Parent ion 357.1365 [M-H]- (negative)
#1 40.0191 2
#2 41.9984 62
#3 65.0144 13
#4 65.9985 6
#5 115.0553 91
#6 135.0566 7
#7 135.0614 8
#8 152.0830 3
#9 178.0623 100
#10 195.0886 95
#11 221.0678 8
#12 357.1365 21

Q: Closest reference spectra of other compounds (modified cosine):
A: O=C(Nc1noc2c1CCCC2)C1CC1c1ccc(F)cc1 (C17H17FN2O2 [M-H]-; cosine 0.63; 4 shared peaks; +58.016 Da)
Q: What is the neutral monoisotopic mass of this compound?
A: 358.1441
Q: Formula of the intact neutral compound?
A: C18H19FN4O3
Q: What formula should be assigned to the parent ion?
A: C18H18FN4O3-
Q: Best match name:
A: N-[(3S)-1-(2,6-dioxo-1,2,3,6-tetrahydropyrimidin-4-yl)pyrrolidin-3-yl]-4-(2-fluorophenyl)but-3-enamide
Q: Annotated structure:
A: O=C(CC=Cc1ccccc1F)NC1CCN(c2cc(=O)[nH]c(=O)[nH]2)C1
Q: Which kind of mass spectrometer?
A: Orbitrap ID-X, MSn scans merged into one pseudo-MS2
Q: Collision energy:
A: merged NCE 20/30/40/60
